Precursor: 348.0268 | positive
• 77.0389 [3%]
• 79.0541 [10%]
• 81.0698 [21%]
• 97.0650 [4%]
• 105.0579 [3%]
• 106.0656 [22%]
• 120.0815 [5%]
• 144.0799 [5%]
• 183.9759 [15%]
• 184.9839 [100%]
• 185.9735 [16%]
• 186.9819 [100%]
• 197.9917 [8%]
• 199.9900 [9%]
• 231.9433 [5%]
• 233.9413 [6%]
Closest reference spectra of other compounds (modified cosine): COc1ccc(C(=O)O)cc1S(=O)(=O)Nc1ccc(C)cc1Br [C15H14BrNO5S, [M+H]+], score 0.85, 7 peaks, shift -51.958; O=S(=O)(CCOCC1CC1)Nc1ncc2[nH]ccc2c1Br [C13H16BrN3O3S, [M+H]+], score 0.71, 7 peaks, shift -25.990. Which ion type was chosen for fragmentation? [M+H]+. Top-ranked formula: C13H18BrNO3S. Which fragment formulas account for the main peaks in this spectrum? 184.9839 C7H8BrN+; 106.0656 C7H8N+; 81.0698 C6H9+. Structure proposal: Cc1cc(Br)ccc1NS(=O)(=O)CC1CCCCO1. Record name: N-(4-bromo-2-methylphenyl)-1-(oxan-2-yl)methanesulfonamide. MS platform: Bruker timsTOF Pro 2. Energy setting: 40 eV. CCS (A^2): 168.2.
